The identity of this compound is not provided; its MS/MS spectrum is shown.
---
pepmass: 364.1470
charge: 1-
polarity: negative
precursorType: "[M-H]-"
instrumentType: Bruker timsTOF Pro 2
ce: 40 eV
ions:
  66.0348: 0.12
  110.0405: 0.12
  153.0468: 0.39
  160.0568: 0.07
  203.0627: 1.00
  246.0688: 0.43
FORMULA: C21H20FN3O2
SMILES: CC(Cc1ccccc1)n1cccc1C(=O)Nc1ccc(F)c(C(N)=O)c1
